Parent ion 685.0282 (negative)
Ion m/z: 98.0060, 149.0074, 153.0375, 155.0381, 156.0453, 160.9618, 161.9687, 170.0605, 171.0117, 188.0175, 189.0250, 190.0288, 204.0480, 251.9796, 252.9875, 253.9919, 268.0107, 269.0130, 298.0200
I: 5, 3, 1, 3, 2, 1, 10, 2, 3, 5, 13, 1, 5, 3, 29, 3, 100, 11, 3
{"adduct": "[2M-H]-", "formula": "C13H13NO6S2", "smiles": "COc1cc(S(=O)(=O)Nc2ccsc2)cc(C(=O)O)c1OC", "instrument": "Bruker timsTOF Pro 2", "collision_energy": "60 eV", "ccs": "242.9"}
